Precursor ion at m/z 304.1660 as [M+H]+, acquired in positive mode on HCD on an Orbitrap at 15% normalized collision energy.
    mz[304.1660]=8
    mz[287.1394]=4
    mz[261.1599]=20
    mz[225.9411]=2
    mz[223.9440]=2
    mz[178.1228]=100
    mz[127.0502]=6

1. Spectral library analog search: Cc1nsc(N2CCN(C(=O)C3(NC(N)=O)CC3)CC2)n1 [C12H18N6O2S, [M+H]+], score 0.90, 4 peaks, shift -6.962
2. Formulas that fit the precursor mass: C16H21N3O3 (+1.4 ppm), C11H24F3N3OS (-1.6 ppm), C12H25F3NO2P (+4.0 ppm), C10H22N7O2P (+4.8 ppm); 12 CHNOPSFCl formulas within 5 ppm
3. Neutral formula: C16H21N3O3
4. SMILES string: NC(=O)NC1(C(=O)N2CCC(c3ccc(O)cc3)CC2)CC1
